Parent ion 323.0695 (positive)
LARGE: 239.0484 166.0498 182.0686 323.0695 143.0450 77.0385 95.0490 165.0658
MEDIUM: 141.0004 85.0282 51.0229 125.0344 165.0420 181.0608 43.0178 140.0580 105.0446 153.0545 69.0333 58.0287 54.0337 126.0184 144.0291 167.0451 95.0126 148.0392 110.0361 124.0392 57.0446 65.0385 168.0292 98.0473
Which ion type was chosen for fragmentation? [M+H]+
Formula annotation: C14H14N2O5S
Ion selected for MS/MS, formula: C14H15N2O5S+
Assigned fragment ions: 182.0686 C8H10N2O3+; 166.0498 C8H8NO3+; 165.0658 C8H9N2O2+; 141.0004 C6H5O2S+; 77.0385 C6H5+
Any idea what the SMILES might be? CC(=NNS(=O)(=O)c1ccccc1)c1c(O)cc(C)oc1=O
Instrument: Orbitrap ID-X, MSn scans merged into one pseudo-MS2
Collision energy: merged NCE 20/30/40/60
